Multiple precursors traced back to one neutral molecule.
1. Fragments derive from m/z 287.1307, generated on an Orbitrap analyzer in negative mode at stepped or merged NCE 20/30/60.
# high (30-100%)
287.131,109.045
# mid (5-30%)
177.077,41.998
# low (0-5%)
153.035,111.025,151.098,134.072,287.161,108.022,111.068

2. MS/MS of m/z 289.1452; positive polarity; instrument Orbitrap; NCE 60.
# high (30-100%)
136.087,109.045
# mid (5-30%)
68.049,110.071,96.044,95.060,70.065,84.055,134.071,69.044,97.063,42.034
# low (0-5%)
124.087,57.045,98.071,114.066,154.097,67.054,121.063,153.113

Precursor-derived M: 288.1380 from 287.1307 as [M-H]-, 288.1379 from 289.1452 as [M+H]+.
1. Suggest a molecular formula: C15H17FN4O
2. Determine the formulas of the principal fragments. from the [M+H]+ precursor, 136.087 C7H10N3+; 110.071 C5H8N3+; 109.045 C7H6F+; 96.044 C5H6NO+; 68.049 C4H6N+
3. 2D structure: Cc1nc2n(n1)CC(NC(=O)Cc1ccc(F)cc1)CC2
